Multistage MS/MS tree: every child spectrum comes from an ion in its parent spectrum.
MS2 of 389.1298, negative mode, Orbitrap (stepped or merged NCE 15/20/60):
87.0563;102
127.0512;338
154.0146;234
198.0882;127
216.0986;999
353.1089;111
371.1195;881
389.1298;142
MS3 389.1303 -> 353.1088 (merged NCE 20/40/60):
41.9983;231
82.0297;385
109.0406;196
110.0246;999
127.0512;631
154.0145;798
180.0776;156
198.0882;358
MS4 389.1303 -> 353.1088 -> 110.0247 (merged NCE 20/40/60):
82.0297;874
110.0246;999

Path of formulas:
C14H21N4O9- -(H4O2)-> C14H17N4O7- -(C9H13N3O5)-> C5H4NO2-
{"adduct": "[M-H]-", "formula": "C14H22N4O9", "name": "Epitalon", "smiles": "CC(N)C(=O)NC(CCC(=O)O)C(=O)NC(CC(=O)O)C(=O)NCC(=O)O"}
